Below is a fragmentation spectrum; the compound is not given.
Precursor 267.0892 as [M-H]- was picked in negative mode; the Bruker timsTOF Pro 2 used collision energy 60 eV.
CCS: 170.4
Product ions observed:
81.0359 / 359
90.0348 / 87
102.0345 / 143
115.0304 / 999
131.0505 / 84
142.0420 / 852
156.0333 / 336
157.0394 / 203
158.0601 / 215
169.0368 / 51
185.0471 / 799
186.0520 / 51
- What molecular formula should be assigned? C14H12N4O2
- Which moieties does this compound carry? amide, benzene ring, furan
- What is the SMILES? c1ccc(-c2nnc[nH]2)cc1NC(=O)c1ccc(C)o1
